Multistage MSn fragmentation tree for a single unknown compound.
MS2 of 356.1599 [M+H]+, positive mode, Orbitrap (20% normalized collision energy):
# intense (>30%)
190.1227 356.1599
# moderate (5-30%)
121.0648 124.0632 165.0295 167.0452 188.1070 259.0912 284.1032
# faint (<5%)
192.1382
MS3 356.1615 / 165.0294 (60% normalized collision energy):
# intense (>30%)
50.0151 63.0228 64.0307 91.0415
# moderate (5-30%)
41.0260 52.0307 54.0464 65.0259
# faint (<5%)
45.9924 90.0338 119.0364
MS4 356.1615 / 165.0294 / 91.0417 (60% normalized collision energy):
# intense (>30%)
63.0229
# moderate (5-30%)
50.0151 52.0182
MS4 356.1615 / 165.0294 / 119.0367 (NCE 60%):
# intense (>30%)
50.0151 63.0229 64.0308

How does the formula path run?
C19H22N3O4+, minus C12H17NO gives C7H5N2O3+, minus CNO3 gives C6H5N+
C19H22N3O4+, minus C12H17NO gives C7H5N2O3+, minus NO2 gives C7H5NO+
- Which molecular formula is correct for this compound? C19H21N3O4
- Give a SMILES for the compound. C1C(c2ccccc2)OCC(C)(C)N1C(=O)c1cc([N+](=O)[O-])cnc1C
